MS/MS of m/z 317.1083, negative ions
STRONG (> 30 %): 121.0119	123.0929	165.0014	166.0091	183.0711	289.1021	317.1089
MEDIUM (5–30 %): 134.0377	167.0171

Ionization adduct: [M-H]-
Formula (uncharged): C15H18N4O2S
Proposed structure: O=C(O)c1ccc(CSc2nnnn2C2CCCCC2)cc1
MS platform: Bruker timsTOF Pro 2
Which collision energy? 20 eV
CCS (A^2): 174.1
